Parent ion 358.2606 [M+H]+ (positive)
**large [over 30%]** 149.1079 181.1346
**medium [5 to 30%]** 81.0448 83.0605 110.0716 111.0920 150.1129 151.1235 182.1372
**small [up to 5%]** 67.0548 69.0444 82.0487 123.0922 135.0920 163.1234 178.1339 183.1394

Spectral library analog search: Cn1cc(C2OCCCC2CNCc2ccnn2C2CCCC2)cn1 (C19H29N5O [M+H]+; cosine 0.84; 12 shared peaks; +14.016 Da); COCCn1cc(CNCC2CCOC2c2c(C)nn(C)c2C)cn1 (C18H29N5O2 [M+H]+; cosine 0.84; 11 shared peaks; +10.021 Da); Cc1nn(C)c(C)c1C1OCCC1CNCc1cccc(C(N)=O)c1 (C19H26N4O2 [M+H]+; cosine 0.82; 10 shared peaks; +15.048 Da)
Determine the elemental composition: C20H31N5O
Q: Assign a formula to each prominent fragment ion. 181.1346 C10H17N2O+; 163.1234 C10H15N2+; 151.1235 C9H15N2+; 149.1079 C9H13N2+; 111.0920 C6H11N2+; 110.0716 C5H8N3+; 83.0605 C4H7N2+; 81.0448 C4H5N2+
Deduced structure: Cc1nn(C)c(C)c1C1OCCC1CNCc1ccnn1C1CCCC1
Which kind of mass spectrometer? Bruker timsTOF Pro 2
Which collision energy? 40 eV
CCS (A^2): 181.8
